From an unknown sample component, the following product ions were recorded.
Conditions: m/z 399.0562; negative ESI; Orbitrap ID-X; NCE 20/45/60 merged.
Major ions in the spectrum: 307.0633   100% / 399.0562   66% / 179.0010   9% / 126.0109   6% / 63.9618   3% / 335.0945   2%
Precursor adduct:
[M-H]-
Formula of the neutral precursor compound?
C20H17ClN2O3S
Proposed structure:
O=C(Nc1ccc(Cl)c(N2CCCS2(=O)=O)c1)c1cccc2ccccc12
